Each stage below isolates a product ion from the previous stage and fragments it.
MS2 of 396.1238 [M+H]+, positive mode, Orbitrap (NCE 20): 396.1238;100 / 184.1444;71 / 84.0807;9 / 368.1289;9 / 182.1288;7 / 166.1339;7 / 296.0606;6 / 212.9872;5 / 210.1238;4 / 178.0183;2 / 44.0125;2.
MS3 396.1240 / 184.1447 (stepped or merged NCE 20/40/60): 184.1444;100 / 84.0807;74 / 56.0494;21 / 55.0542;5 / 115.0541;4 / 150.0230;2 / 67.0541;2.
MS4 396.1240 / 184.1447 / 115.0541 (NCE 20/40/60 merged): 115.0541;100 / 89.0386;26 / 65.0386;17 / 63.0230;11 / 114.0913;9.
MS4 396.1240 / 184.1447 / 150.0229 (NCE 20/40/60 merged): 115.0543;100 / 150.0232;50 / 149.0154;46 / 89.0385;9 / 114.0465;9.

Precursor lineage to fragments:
C19H24Cl2N3O2+, minus C10H6Cl2O gives C9H18N3O+, minus H11N3O gives C9H7+
MolecularFormula:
C19H23Cl2N3O2
Give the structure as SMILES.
O=C(C1CC1c1ccc(Cl)cc1Cl)N1CCCC(N2CCNCC2=O)C1
